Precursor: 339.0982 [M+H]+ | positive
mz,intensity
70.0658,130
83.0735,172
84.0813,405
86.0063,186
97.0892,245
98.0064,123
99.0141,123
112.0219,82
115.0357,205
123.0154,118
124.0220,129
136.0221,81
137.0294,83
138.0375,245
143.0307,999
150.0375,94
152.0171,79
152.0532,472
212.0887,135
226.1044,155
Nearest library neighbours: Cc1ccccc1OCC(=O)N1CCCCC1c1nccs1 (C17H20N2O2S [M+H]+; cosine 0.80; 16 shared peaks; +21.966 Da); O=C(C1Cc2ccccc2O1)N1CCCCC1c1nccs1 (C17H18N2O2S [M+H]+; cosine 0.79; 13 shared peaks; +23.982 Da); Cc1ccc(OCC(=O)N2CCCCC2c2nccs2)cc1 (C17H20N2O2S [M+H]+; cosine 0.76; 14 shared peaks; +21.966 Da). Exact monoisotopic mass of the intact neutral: 338.0901. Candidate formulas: C10H22Cl2F2N4S (-0.3 ppm), C12H20Cl2N4O3 (-1.0 ppm), C16H16F2N2O2S (+2.6 ppm), C9H19N6O4PS (-5.0 ppm), C11H11FN8O4 (+6.5 ppm); 98 CHNOPSFCl formulas within 10 ppm. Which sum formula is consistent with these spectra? C16H16F2N2O2S. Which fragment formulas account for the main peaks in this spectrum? 152.0532 C8H10NS+, 143.0307 C7H5F2O+, 84.0813 C5H10N+. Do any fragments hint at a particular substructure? 84.0813 = tetrahydropyridinium (piperidine type). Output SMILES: O=C(COc1ccc(F)cc1F)N1CCCCC1c1nccs1. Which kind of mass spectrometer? Bruker timsTOF Pro 2. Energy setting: 40 eV. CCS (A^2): 171.5.
